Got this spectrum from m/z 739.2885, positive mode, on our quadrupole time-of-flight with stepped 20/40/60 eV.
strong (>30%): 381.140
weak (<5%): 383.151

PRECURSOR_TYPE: [2M+Na]+
If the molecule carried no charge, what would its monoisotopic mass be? 358.1504
Empirical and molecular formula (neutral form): C17H21F3N2O3
What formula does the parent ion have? C34H42F6N4NaO6+
